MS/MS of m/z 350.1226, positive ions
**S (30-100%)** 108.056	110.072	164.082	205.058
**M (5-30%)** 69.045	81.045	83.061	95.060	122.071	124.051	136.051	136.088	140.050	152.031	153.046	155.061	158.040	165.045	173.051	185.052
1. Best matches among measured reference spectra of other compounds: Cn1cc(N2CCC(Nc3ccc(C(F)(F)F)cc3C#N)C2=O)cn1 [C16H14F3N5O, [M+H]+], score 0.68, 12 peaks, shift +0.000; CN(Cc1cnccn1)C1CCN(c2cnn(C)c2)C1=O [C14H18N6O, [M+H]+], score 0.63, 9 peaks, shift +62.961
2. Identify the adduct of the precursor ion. [M+H]+
3. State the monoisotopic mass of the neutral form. 349.1150
4. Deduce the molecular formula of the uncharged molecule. C16H14F3N5O
5. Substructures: lactam, aniline nitrogen, nitrile, benzene ring, pyrazole, trifluoromethyl
6. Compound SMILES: Cn1cc(N2CCC(Nc3ccc(C(F)(F)F)c(C#N)c3)C2=O)cn1
7. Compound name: 5-{[1-(1-methyl-1H-pyrazol-4-yl)-2-oxopyrrolidin-3-yl]amino}-2-(trifluoromethyl)benzonitrile
8. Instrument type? Bruker timsTOF Pro 2
9. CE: 60 eV
10. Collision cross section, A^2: 175.1
